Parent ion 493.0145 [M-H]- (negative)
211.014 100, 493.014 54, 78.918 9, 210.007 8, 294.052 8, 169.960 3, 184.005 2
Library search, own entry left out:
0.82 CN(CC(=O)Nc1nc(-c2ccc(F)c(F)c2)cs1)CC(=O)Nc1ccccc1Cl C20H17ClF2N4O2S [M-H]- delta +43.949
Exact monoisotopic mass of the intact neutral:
494.0224
Identify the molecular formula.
C20H17BrF2N4O2S
Give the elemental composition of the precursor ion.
C20H16BrF2N4O2S-
For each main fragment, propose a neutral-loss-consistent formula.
294.052 C13H10F2N3OS-; 169.960 C6H5BrN-; 78.918 Br-
Identify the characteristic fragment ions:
78.918 = bromide
Sum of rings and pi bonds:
13
Known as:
2-({[(2-bromophenyl)carbamoyl]methyl}(methyl)amino)-N-[4-(3,4-difluorophenyl)-1,3-thiazol-2-yl]acetamide
Structure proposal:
CN(CC(=O)Nc1nc(-c2ccc(F)c(F)c2)cs1)CC(=O)Nc1ccccc1Br
MS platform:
Bruker timsTOF Pro 2
Which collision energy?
stepped 20/40/60 eV
CCS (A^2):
198.3
